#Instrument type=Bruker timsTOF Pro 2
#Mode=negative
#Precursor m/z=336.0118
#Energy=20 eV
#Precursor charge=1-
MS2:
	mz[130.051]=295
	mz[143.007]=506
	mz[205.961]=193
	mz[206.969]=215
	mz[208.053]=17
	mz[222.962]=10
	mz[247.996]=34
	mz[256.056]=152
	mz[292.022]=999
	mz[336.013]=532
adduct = [M-H]-
precursor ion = C12H12ClFNO5S-
formula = C12H13ClFNO5S
groups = carboxylic acid; sulfonamide; benzene ring; morpholine; aryl fluoride; aryl chloride
smiles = O=C(O)C1COCCN1S(=O)(=O)Cc1cc(F)ccc1Cl
